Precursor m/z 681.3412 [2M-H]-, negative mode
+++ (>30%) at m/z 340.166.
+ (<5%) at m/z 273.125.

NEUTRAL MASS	341.1739
FORMULA	C19H23N3O3
SMILES	CCC(=O)Nc1ccc(O)c(C(=O)N2CCC(n3cccc3)CC2)c1
INSTRUMENT	Bruker timsTOF Pro 2
COLLISION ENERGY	stepped 20/40/60 eV
CCS	263.3
